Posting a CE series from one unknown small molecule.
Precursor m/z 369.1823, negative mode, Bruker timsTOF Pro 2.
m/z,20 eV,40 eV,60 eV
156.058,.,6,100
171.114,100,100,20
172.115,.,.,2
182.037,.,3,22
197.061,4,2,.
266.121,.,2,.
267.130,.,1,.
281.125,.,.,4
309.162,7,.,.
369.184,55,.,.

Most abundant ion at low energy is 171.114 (C8H15N2O2-); at high energy it is 156.058 (C11H8O-).
ADDUCT	[M-H]-
FORMULA	C21H26N2O4
SMILES	COc1ccc2cccc(CC(=O)N3CCC(N(C)CC(=O)O)CC3)c2c1
